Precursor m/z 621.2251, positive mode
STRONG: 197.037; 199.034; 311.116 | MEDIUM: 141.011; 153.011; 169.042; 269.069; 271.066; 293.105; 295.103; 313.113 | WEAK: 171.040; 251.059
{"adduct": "[2M+H]+", "formula": "C15H19ClN2O3", "precursor_ion": "C30H39Cl2N4O6+", "fragments": "311.116 C15H20ClN2O3+, 293.105 C15H18ClN2O2+, 269.069 C12H14ClN2O3+, 197.037 C10H10ClO2+, 141.011 C7H6ClO+", "name": "5-chloro-N-[(5-oxopyrrolidin-2-yl)methyl]-2-propoxybenzamide", "smiles": "CCCOc1ccc(Cl)cc1C(=O)NCC1CCC(=O)N1", "instrument": "Bruker timsTOF Pro 2", "collision_energy": "40 eV", "ccs": "235.9"}
